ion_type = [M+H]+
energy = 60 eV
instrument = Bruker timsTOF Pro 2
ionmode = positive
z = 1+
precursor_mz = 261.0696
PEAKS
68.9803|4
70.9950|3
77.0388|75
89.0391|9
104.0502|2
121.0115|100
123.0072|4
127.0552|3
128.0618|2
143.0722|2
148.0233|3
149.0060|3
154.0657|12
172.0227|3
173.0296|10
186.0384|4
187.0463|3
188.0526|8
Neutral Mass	260.0619
Formula	C13H12N2O2S
Rdbe	9
Smiles	c1sc(C2CC2)nc1-c1ccc(O)c(C(N)=O)c1
